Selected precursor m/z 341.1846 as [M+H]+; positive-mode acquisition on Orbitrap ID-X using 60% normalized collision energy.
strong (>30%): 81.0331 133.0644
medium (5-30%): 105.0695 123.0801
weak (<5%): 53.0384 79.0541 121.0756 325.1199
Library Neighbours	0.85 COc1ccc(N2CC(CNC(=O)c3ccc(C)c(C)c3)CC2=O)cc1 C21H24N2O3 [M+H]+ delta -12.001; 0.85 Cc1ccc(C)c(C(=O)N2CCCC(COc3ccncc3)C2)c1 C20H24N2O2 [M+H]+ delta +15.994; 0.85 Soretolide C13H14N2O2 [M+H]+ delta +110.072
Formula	C20H24N2O3
Fragments	133.0644 C9H9O+; 105.0695 C8H9+; 81.0331 C5H5O+; 79.0541 C6H7+; 53.0384 C4H5+
Groups	amide; benzene ring; piperidine; furan
Smiles	Cc1cc(C)cc(C(=O)N2CCCC(C(=O)NCc3ccco3)C2)c1
Name	1-(3,5-DIMETHYLBENZOYL)-N-[(FURAN-2-YL)METHYL]PIPERIDINE-3-CARBOXAMIDE
